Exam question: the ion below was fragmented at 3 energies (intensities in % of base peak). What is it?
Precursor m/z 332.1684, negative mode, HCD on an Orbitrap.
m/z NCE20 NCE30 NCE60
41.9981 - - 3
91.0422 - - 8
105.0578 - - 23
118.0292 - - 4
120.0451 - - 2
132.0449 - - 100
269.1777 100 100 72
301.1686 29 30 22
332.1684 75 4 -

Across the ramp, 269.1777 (C18H23NO-) is the base peak at the low end and 132.0449 (C8H6NO-) at the high end.
{"adduct": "[M-H]-", "fragments": "269.1777 C18H23NO-; 132.0449 C8H6NO-; 105.0578 C7H7N-", "formula": "C19H27NO2S", "smiles": "C[S+]([O-])Cc1cccc(NC(=O)C2CCC3CCCCC3C2)c1"}
